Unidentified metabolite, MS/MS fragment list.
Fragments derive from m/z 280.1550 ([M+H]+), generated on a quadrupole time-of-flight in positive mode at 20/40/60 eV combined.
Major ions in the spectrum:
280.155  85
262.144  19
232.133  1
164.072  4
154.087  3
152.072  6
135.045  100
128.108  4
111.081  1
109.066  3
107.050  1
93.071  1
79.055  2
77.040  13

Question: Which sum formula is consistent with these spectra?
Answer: C15H21NO4
Question: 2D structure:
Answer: O=C(NCC1(CCO)CCOC1)c1occ2c1CCC2
